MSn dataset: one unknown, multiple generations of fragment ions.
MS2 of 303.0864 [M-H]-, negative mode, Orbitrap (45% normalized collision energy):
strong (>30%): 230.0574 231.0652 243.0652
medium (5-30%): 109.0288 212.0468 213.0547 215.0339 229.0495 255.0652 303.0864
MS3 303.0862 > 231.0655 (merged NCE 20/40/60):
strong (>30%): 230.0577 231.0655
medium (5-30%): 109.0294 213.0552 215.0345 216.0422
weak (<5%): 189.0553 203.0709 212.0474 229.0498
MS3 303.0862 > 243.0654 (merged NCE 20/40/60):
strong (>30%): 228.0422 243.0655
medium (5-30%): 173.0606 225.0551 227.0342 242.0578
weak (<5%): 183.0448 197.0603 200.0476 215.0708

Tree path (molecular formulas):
C16H15O6- -(C3H4O2)-> C13H11O4-
C16H15O6- -(C2H4O2)-> C14H11O4-
- Top-ranked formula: C16H16O6
- Can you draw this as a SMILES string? OCC1(O)COc2cc(O)ccc2-c2cc(O)c(O)cc2C1
- Which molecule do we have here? (R)-7-(Hydroxymethyl)-7,8-dihydro-6H-dibenzo[b,d]oxocine-3,7,10,11-tetraol
